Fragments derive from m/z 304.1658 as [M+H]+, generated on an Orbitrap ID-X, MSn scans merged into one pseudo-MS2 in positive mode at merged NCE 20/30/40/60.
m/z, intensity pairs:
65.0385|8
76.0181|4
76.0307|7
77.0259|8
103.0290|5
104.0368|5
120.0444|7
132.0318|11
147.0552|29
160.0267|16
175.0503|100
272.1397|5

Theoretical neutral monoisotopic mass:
303.1583
Elemental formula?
C16H21N3O3
Which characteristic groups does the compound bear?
amide; methoxy; pyridine; piperidine; pyrazole
Structure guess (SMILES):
COc1ccc2c(C(=O)N3CCCC(C)(OC)C3)cnn2c1
